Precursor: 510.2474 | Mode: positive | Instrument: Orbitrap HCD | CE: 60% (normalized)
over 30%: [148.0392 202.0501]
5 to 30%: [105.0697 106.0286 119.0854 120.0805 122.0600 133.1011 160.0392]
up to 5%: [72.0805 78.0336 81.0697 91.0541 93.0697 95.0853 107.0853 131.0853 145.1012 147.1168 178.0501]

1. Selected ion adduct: [M+H]+
2. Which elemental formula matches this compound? C29H35NO7
3. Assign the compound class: Lipids and lipid-like molecules > Steroids and steroid derivatives
4. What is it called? Pyripyropene O
5. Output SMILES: CC(=O)OCC1(C)C(OC(C)=O)CCC2(C)C3Cc4c(cc(-c5cccnc5)oc4=O)OC3(C)CCC12
